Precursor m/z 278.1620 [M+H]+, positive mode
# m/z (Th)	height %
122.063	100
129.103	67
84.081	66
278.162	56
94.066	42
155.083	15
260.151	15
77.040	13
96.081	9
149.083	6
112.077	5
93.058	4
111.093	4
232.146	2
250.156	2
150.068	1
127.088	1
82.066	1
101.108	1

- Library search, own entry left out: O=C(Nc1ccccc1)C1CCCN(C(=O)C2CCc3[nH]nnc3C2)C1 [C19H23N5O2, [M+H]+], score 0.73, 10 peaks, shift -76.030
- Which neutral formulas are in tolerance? C10H20FN5O3 (-1.1 ppm), C13H19N5O2 (+3.1 ppm), C13H27NOS2 (+4.8 ppm); 9 CHNOPSFCl formulas within 10 ppm
- Write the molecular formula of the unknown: C13H19N5O2
- Best-matching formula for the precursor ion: C13H20N5O2+
- Top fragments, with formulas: 129.103 C6H13N2O+; 94.066 C6H8N+; 84.081 C5H10N+
- Annotated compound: N-(2-oxoazepan-3-yl)-4,5,6,7-tetrahydro-1H-1,2,3-benzotriazole-5-carboxamide
- What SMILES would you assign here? O=C(NC1CCCCNC1=O)C1CCc2[nH]nnc2C1
- MS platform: Bruker timsTOF Pro 2
- CE: stepped 20/40/60 eV
- Collision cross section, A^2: 162.3
